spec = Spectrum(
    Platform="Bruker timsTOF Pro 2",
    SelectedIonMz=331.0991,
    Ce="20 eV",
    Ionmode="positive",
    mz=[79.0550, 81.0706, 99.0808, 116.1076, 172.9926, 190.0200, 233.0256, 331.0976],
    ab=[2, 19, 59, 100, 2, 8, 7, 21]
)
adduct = [M+H]+
formula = C15H20Cl2N2O2
smiles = O=C(NCCc1cc(Cl)cc(Cl)c1)NC1CCCOCC1
